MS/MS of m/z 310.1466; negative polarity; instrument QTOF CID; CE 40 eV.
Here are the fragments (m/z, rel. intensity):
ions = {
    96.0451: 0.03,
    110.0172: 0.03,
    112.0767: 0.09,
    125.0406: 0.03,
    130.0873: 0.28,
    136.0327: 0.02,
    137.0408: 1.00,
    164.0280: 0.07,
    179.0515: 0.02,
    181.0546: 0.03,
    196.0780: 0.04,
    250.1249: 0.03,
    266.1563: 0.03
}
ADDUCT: [M-H]-
NEUTRAL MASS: 311.1533
FORMULA: C16H22FNO4
RDBE: 6
GROUPS: carboxylic acid; amide; methoxy; benzene ring; aryl fluoride
SMILES: COc1ccc(CCC(=O)NC(C)(C)CCC(=O)O)cc1F
